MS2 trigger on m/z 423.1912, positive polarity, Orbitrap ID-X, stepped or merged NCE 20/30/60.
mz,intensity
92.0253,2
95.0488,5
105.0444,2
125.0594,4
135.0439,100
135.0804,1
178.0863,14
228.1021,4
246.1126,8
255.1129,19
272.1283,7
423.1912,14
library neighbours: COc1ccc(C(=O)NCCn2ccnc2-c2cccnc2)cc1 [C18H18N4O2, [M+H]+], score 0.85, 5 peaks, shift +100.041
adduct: [M+H]+
formula: C24H26N2O5
diagnostic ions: 135.0439 = methylenedioxybenzyl or methoxybenzoyl
smiles: COc1ccc(C(=O)N2CCn3cccc3C2c2cc(OC)c(OC)c(OC)c2)cc1
